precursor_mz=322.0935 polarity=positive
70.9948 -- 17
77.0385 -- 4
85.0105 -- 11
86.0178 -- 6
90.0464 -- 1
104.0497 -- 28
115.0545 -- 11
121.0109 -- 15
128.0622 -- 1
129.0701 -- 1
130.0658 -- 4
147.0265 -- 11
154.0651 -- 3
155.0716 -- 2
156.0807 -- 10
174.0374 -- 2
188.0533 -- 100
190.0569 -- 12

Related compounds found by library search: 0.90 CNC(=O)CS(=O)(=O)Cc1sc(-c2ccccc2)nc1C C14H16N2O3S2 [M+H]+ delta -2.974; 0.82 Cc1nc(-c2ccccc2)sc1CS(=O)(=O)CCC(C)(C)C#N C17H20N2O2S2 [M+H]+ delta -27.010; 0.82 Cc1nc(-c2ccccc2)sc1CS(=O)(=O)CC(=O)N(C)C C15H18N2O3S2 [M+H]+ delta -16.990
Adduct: [M+H]+
Which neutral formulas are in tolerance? C7H21FN5O2PS2 (+1.2 ppm), C16H19NO2S2 (+1.6 ppm), C9H17F2NO9 (-2.8 ppm), C8H15F4N5O2S (-6.3 ppm), C14H18F3NS2 (+9.2 ppm); 63 CHNOPSFCl formulas within 10 ppm
Best-fit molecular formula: C16H19NO2S2
Write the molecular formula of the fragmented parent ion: C16H20NO2S2+
Propose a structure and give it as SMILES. Cc1nc(-c2ccccc2)sc1CS(=O)(=O)C1CCCC1
MS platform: Bruker timsTOF Pro 2
Which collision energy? 60 eV
CCS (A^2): 176.6
